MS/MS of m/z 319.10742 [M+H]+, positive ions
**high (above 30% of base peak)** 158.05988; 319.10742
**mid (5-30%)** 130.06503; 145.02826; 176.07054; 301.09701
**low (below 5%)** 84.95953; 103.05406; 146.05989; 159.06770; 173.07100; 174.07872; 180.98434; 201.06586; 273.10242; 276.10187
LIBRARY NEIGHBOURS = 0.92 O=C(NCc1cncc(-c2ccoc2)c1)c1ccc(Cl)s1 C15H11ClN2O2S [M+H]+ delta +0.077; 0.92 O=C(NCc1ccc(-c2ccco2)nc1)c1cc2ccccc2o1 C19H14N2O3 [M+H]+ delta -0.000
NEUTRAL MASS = 318.1004
CANDIDATE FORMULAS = C9H12F2N8O3 (+0.3 ppm), C11H24ClFN2OS2 (-0.4 ppm), C19H14N2O3 (-0.9 ppm), C7H14F4N8S (+1.0 ppm), C16H15FN2O4 (-4.5 ppm); 35 CHNOPSFCl formulas within 5 ppm
FORMULA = C19H14N2O3
FRAGMENTS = 301.09701 C19H13N2O2+, 158.05988 C10H8NO+, 145.02826 C9H5O2+
NEUTRAL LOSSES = H2O (water) to 301.09701
GROUPS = amide, benzene ring, pyridine, furan
SMILES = O=C(NCc1cncc(-c2ccoc2)c1)c1cc2ccccc2o1
INSTRUMENT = Orbitrap ID-X
COLLISION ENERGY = NCE 45%
